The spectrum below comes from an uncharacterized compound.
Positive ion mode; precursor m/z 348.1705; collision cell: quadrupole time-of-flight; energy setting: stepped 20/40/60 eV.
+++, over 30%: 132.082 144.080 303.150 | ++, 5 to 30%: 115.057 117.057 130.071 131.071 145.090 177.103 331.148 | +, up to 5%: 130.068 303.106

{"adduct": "[M+H]+", "precursor_ion": "C21H22N3O2+", "neutral_losses": "H3N (ammonia) to 331.148; CH3NO (formamide (or NH3 + CO)) to 303.150", "formula": "C21H21N3O2", "rdbe": "13", "groups": "amide, benzene ring, indole", "smiles": "Cc1cccc2c(CC(=O)N3Cc4ccccc4CC3C(N)=O)c[nH]c12"}
